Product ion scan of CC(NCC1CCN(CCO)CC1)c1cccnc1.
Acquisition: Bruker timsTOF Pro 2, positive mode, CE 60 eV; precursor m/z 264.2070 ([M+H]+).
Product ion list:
142.1222	39	C8H16NO+
106.0652	100	C7H8N+
98.0965	43	C6H12N+
82.0651	19	C5H8N+
79.0540	18	C6H7+
78.0337	51	C5H4N+
77.0385	50	C6H5+
70.0657	8	C4H8N+
